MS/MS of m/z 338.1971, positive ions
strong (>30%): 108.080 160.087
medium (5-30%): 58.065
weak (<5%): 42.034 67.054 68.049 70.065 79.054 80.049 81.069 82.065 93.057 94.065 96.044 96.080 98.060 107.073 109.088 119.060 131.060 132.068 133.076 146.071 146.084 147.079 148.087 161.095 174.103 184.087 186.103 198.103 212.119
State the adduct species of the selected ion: [M+H]+. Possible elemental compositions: C19H23N5O (-1.3 ppm), C14H23F4N5 (+2.6 ppm), C18H27NO5 (+2.7 ppm), C16H32FNOS2 (-3.3 ppm), C16H29F2NO2S (+3.3 ppm); 11 CHNOPSFCl formulas within 5 ppm. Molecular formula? C19H23N5O. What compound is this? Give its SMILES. Cc1cc(CN2CC3CN(c4nc5ccccc5n4C)CC3C2)no1. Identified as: 1-methyl-2-{5-[(5-methyl-1,2-oxazol-3-yl)methyl]-octahydropyrrolo[3,4-c]pyrrol-2-yl}-1H-1,3-benzodiazole. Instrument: Orbitrap ID-X. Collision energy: NCE 60.
